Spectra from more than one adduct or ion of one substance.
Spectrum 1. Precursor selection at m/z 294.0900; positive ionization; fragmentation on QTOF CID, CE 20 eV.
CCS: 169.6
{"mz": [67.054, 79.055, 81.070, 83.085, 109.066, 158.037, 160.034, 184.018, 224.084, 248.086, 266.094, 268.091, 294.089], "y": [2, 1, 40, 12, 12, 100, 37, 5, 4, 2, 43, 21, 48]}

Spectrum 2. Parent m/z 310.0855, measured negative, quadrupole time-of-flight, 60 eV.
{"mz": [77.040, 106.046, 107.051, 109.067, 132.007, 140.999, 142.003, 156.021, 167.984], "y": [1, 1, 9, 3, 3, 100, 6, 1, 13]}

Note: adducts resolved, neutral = 311.0933 from 294.0900 as [M+H-H2O]+; 311.0928 from 310.0855 as [M-H]-.
{"formula": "C15H18ClNO4", "fragments": "from the [M+H-H2O]+ precursor, 266.094 C14H17ClNO2+, 158.037 C7H9ClNO+, 109.066 C7H9O+, 83.085 C6H11+, 81.070 C6H9+", "smiles": "COc1ccc(Cl)cc1NC(=O)CC1(C(=O)O)CCCC1"}
